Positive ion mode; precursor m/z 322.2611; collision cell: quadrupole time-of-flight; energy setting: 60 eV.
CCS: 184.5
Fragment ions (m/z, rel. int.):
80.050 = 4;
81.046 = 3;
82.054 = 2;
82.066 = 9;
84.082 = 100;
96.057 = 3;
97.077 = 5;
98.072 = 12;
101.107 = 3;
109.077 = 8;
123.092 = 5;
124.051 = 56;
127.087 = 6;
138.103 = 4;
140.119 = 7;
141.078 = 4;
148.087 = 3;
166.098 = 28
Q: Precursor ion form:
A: [M+H]+
Q: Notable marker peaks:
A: 84.082 = tetrahydropyridinium (piperidine type)
Q: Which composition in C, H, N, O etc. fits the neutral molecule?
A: C17H31N5O
Q: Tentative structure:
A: CC(C)c1nn(C)cc1NC(=O)NC1CCN(C(C)(C)C)CC1
